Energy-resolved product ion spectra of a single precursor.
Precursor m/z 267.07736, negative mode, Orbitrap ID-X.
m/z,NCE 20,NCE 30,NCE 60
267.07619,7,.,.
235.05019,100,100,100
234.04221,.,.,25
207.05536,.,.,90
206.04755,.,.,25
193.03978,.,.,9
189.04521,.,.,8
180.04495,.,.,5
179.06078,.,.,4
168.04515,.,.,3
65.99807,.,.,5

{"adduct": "[M-H]-", "fragments": "235.05019 C14H7N2O2-, 234.04221 C14H6N2O2-, 207.05536 C13H7N2O-, 206.04755 C13H6N2O-", "formula": "C15H12N2O3", "smiles": "COC(=O)c1[nH]c(=O)c2ccccc2c1-c1ccc[nH]1"}
